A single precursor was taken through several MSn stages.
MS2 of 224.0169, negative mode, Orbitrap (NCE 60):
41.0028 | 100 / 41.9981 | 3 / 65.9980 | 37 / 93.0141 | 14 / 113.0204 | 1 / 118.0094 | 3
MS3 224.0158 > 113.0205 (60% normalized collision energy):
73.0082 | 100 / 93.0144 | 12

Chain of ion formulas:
C10H4F2NO3- -(C4HNO3)-> C6H3F2-
Adduct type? [M-H]-
Which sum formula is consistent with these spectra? C10H5F2NO3
Tentative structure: O=C(O)c1cc(-c2c(F)cccc2F)no1
